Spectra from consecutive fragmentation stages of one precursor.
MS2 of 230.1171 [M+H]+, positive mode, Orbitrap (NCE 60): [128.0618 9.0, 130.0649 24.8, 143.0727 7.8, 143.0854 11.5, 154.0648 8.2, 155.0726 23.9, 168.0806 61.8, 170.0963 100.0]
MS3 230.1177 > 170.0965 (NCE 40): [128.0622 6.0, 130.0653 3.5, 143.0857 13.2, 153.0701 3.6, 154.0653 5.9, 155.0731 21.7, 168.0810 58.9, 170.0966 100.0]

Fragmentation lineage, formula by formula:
C14H16NO2+ -(C2H4O2)-> C12H12N+
Proposed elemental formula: C14H15NO2
Please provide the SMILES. O=C(O)CC1CCCc2c1[nH]c1ccccc21
Known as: 2-(2,3,4,9-tetrahydro-1H-carbazol-1-yl)acetic acid
